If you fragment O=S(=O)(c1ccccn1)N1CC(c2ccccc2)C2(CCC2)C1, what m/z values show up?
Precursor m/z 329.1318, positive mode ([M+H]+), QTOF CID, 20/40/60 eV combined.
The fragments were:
strong, 30-100%: 78.034 91.054 129.070 171.023 329.132
medium, 5-30%: 107.061 128.063 171.117
